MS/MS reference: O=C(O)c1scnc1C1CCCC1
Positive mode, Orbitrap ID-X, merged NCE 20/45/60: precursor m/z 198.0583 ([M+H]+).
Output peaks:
```
58.9950 | 0.06
62.0059 | 0.02
70.9950 | 0.03
79.0543 | 0.02
86.0059 | 0.08
91.0543 | 0.07
97.0108 | 0.03
98.0060 | 0.04
110.0061 | 0.03
112.0217 | 0.04
114.0010 | 0.04
116.0166 | 0.03
138.0011 | 0.06
141.9960 | 0.03
154.0687 | 0.02
198.0584 | 1.00
```
